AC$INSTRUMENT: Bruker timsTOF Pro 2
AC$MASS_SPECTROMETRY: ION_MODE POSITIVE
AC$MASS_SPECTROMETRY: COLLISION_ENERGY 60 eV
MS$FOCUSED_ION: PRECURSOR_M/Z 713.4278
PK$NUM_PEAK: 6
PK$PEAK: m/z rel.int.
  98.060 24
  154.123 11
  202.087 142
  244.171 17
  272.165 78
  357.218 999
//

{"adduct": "[2M+H]+", "formula": "C21H28N2O3", "fragments": "357.218 C21H29N2O3+, 272.165 C17H22NO2+, 202.087 C12H12NO2+", "smiles": "CC1N(C(=O)c2ccc(CN3CCCC3=O)cc2)CCC12CCOCC2"}
